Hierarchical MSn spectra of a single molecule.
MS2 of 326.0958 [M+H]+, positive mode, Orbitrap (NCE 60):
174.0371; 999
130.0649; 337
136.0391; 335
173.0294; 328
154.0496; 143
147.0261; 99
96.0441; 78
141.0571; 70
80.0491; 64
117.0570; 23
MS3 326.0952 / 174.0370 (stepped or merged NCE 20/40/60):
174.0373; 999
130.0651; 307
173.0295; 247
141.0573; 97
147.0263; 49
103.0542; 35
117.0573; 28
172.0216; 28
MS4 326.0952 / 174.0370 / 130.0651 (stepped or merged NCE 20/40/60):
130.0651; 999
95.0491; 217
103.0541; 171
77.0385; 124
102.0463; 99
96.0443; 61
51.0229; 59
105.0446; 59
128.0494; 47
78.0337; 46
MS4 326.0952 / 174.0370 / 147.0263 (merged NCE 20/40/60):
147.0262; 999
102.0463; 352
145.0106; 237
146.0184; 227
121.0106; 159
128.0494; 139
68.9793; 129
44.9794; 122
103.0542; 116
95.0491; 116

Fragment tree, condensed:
C17H16N3O2S+, minus C7H8N2O2 gives C10H8NS+, minus CS gives C9H8N+
C17H16N3O2S+, minus C7H8N2O2 gives C10H8NS+, minus CHN gives C9H7S+
What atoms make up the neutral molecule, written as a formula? C17H15N3O2S. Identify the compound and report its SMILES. COc1ncccc1C(=O)NCc1cccnc1-c1ccsc1.
